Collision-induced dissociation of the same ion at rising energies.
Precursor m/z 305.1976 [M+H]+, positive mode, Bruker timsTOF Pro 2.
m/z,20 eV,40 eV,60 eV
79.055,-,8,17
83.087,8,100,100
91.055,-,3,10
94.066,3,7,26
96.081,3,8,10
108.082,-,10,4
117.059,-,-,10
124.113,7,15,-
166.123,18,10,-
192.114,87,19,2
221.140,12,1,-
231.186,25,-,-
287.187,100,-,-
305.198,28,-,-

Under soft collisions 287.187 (C16H23N4O+) leads; under hard collisions 83.087 (C6H11+) leads.
Which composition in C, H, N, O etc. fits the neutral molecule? C16H24N4O2. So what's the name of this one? 5-[1-(cyclopentylmethyl)-5-methyl-1H-1,2,3-triazole-4-carbonyl]-5-azaspiro[2.4]heptan-7-ol. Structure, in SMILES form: Cc1c(C(=O)N2CC(O)C3(CC3)C2)nnn1CC1CCCC1.
